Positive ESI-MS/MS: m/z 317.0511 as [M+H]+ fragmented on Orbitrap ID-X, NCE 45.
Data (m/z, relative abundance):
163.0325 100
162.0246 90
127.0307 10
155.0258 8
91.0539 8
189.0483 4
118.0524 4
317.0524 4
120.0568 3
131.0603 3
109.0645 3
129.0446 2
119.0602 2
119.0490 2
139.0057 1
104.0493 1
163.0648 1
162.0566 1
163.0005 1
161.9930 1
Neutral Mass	316.0437
Precursor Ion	C16H14ClN2OS+
Fragments	163.0325 C8H7N2S+, 162.0246 C8H6N2S+, 127.0307 C7H8Cl+
Formula	C16H13ClN2OS
Rdbe	11
Groups	thioether; benzene ring; pyrimidine; aryl chloride
Smiles	Clc1ccc(OCCSc2ncnc3ccccc23)cc1
